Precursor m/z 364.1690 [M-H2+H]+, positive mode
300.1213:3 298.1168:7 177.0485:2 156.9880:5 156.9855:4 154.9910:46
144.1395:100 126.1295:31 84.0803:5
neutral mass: 365.1758
formula: C20H28ClNO3
fragments: 154.9910 C7H4ClO2+; 144.1395 C8H18NO+; 126.1295 C8H16N+
groups: amide; alcohol; benzene ring; pyrrolidine; aryl chloride
smiles: CCCC1(CO)CCN(C(=O)c2cc(Cl)ccc2OC2CCCC2)C1
instrument: Bruker timsTOF Pro 2
collision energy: 40 eV
